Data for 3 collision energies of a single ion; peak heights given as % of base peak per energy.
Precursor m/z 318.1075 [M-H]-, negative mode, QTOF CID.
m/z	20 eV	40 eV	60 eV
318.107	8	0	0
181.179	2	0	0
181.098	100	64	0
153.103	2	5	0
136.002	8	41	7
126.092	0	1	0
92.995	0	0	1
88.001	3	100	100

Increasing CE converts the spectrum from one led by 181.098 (C9H13N2O2-) to one led by 88.001 (C3F2N-).
Deduce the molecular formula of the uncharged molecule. C13H16F3N3O3. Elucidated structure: O=C(CNC(=O)c1ncoc1C(F)(F)F)NC1CCCCC1.
